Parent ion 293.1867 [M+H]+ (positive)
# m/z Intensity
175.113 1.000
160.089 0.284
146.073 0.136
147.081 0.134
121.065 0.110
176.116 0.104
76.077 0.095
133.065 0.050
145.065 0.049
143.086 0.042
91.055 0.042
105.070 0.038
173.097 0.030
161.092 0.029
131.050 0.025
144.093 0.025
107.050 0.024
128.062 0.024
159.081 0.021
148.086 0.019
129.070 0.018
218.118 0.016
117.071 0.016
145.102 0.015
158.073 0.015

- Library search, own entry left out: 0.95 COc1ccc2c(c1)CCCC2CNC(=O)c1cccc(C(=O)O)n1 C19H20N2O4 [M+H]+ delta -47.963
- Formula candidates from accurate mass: C9H24N8OS (+0.2 ppm), C16H24N2O3 (+2.5 ppm), C15H29ClO3 (-3.8 ppm); 14 CHNOPSFCl formulas within 10 ppm
- Chemical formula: C16H24N2O3
- Label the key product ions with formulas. 175.113 C12H15O+, 160.089 C11H12O+, 146.073 C10H10O+
- Class-specific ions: 91.055 = benzyl/tropylium
- Output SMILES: COc1ccc2c(c1)CCCC2CNC(=O)NC(C)CO
- Instrument: Bruker timsTOF Pro 2
- CE: 40 eV
- CCS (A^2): 163.5
